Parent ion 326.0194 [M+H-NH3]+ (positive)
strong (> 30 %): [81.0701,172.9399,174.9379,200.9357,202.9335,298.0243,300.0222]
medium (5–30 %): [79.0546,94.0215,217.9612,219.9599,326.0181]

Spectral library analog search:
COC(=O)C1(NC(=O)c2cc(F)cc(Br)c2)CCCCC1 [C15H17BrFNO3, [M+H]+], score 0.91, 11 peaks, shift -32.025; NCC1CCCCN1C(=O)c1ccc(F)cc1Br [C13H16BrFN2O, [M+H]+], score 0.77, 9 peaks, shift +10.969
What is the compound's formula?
C14H16BrFN2O2
Mass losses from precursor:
CO (carbon monoxide) to 298.0243
Can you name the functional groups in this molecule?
amide, benzene ring, aryl fluoride, aryl bromide
Structure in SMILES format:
NC(=O)C1(CNC(=O)c2cc(F)cc(Br)c2)CCCC1
MS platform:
Bruker timsTOF Pro 2
CE:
20/40/60 eV combined
CCS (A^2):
165.5
